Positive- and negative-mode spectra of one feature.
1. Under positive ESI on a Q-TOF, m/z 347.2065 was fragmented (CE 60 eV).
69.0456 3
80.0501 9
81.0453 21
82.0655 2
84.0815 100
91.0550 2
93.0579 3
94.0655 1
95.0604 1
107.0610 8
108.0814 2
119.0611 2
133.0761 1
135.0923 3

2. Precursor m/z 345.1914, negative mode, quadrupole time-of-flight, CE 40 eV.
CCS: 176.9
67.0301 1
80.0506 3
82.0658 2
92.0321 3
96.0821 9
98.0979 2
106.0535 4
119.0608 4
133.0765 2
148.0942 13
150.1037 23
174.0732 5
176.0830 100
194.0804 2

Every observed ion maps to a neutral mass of 346.1992 from 347.2065 as [M+H]+, 346.1987 from 345.1914 as [M-H]-.
Formula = C16H25F3N4O
Fragments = from the [M+H]+ precursor, 84.0815 C5H10N+
Smiles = FC(F)(F)C(CC(C)(C)C)NC(=O)N1CCCCC1c1cn[nH]c1
